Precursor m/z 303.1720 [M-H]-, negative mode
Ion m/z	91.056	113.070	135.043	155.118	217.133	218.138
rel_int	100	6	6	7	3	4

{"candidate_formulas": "C14H25FN2O4 (-1.8 ppm), C17H24N2O3 (+1.9 ppm), C12H24F4N2O2 (+6.2 ppm), C10H21FN8O2 (+7.0 ppm); 16 CHNOPSFCl formulas within 10 ppm", "formula": "C17H24N2O3", "fragments": "217.133 C13H17N2O-; 155.118 C8H15N2O-; 135.043 C8H7O2-; 113.070 C5H9N2O-; 91.056 C7H7-", "smiles": "C(=O)(O)c1ccc(CCNC(=O)C2CCCN2CCC)cc1", "instrument": "Bruker timsTOF Pro 2", "collision_energy": "40 eV", "ccs": "178.8"}
